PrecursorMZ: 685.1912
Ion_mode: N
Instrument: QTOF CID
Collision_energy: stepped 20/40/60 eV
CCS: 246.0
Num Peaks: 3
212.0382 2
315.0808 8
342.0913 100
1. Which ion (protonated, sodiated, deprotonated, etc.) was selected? [2M-H]-
2. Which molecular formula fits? C17H17N3O3S
3. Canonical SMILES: CCC(=O)Nc1ccc(S(=O)(=O)Nc2ccc(CC#N)cc2)cc1
